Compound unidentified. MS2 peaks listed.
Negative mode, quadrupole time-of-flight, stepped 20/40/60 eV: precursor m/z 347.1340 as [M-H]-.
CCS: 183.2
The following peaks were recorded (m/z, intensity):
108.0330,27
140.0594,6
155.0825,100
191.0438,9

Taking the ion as [M-H]-, the neutral mass is 347.1340 + 1.0073 = 348.1413 Da.
Formula: C14H19F3N4O3, +1.0 ppm, RDBE 6 (one of 72 candidates at 10 ppm).
My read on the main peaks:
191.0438 C7H6F3N2O-, loss of C7H12N2O2
155.0825 C7H11N2O2-, loss of C7H7F3N2O
140.0594 C6H8N2O2-, loss of C8H10F3N2O
108.0330 C5H4N2O-, loss of C9H14F3N2O2
For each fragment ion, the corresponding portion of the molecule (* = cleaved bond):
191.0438 *Nc1ccc(OCC(F)(F)F)nc1
155.0825 *C(=O)NC(C)C(=O)NCCC
108.0330 *Nc1ccc(O*)nc1
Record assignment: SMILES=CCCNC(=O)C(C)NC(=O)Nc1ccc(OCC(F)(F)F)nc1; formula=C14H19F3N4O3
